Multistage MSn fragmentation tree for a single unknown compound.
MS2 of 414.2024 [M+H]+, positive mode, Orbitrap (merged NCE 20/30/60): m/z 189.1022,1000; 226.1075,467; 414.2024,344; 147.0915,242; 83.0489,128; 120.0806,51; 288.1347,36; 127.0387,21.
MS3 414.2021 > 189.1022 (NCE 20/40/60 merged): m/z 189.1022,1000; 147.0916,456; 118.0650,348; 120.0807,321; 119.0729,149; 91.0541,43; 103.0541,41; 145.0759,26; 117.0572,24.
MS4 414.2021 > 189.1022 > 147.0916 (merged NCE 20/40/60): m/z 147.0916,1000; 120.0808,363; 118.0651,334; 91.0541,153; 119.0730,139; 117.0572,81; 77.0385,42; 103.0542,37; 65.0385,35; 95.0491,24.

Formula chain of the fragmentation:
C22H28N3O5+ -(C11H15NO4)-> C11H13N2O+ -(C2H2O)-> C9H11N2+
Formula: C22H27N3O5. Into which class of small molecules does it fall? Azaspirodecane derivatives. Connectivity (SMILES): CC(=O)N1CCc2cc(N3CC(C(=O)N4CCC5(CC4)OCCO5)CC3=O)ccc21. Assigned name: 1-(1-ACETYL-2,3-DIHYDRO-1H-INDOL-5-YL)-4-{1,4-DIOXA-8-AZASPIRO[4.5]DECANE-8-CARBONYL}PYRROLIDIN-2-ONE.
